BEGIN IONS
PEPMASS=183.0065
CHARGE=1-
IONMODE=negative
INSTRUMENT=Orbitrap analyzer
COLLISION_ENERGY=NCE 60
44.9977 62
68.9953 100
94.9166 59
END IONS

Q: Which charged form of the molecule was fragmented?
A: [M+Cl]-
Q: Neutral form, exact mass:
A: 148.0372
Q: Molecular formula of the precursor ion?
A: C5H8ClO5-
Q: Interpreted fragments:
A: 44.9977 CHO2-
Q: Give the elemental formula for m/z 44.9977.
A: CHO2-
Q: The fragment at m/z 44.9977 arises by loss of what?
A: C4H7ClO3
Q: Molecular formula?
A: C5H8O5
Q: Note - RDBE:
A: 2
Q: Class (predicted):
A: Organooxygen compounds / Carbohydrates and carbohydrate conjugates
Q: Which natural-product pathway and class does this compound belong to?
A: Carbohydrates; Saccharides
Q: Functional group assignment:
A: lactone, alcohol
Q: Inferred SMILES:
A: O=C1OC(CO)C(O)C1O
Q: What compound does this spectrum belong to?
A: D-Ribono-1,4-lactone
